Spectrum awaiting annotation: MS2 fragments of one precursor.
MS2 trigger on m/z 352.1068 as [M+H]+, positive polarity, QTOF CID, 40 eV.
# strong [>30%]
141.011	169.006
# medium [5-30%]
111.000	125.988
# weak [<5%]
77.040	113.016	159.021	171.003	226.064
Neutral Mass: 351.0986
Formula: C16H18ClN3O4
Rdbe: 9
Name: (2R,6R)-4-(3-chloro-5-methoxybenzoyl)-2-methyl-6-(5-methyl-1,3,4-oxadiazol-2-yl)morpholine
Smiles: COc1cc(Cl)cc(C(=O)N2CC(C)OC(c3nnc(C)o3)C2)c1
